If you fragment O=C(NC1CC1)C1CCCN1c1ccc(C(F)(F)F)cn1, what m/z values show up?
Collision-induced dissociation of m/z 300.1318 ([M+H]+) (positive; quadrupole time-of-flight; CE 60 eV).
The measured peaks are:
215.0795: 38% "C10H10F3N2+", 213.0639: 12% "C10H8F3N2+", 200.0558: 25% "C9H7F3N2+", 199.0485: 15% "C9H6F3N2+", 198.0529: 5% "C10H7F3N+", 187.0484: 8% "C8H6F3N2+", 186.0516: 4% "C9H7F3N+", 175.0508: 6%, 173.0331: 6% "C7H4F3N2+", 164.0320: 6%, 163.0483: 5% "C6H6F3N2+", 148.0369: 2% "C6H5F3N+", 146.0215: 100% "C6H3F3N+", 126.0155: 12% "C6H2F2N+", 117.0577: 2% "C8H7N+"
Ion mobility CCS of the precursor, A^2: 166.5
